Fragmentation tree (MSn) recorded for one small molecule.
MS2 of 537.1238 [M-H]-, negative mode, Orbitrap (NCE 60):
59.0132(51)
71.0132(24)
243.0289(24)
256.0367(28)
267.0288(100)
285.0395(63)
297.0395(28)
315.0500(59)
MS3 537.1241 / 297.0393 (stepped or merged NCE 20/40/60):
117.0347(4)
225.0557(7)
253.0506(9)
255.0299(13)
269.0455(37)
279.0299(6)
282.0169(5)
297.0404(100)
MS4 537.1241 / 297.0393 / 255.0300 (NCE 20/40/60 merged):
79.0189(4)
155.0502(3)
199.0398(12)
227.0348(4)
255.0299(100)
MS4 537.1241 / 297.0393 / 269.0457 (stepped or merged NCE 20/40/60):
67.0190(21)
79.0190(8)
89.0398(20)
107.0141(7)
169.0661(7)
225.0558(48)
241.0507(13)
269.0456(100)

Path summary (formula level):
C24H25O14-, minus C8H16O8 gives C16H9O6-, minus C2H2O gives C14H7O5-
C24H25O14-, minus C8H16O8 gives C16H9O6-, minus CO gives C15H9O5-
Identify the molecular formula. C24H26O14. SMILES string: O=c1c2cc(O)ccc2oc2cc(O)c(C3OC(CO)C(O)C(O)C3OC3OCC(O)(CO)C3O)c(O)c12. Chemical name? Sibiricaxanthone B. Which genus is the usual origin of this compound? Polygala.
